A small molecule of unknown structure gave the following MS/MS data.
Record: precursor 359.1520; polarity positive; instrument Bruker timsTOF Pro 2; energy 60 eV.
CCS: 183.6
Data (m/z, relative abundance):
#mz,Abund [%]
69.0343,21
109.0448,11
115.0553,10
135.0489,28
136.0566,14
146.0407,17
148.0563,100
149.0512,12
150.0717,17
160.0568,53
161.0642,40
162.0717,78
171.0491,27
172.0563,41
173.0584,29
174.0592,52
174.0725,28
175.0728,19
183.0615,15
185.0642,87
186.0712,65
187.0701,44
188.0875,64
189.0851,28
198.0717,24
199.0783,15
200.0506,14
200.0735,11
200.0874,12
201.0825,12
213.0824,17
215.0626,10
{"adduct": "[M+H]+", "formula": "C18H19FN4O3", "smiles": "O=C(c1cn(C2COCC2O)nn1)N1CC2(CCC2)c2c(F)cccc21"}
